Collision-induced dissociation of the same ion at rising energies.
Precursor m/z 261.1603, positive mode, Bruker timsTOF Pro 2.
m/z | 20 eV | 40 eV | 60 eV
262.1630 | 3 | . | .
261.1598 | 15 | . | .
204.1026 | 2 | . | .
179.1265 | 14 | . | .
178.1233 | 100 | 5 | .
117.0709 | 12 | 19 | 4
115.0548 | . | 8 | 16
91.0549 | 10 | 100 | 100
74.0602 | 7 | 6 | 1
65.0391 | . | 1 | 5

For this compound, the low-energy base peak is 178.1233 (C11H16NO+) and the high-energy base peak is 91.0549 (C7H7+).
What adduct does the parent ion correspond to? [M+H]+
Write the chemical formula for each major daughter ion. 178.1233 C11H16NO+; 117.0709 C9H9+; 115.0548 C9H7+; 91.0549 C7H7+
Give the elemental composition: C15H20N2O2
Compound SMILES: C=CCNC(=O)N1CCOC(Cc2ccccc2)C1
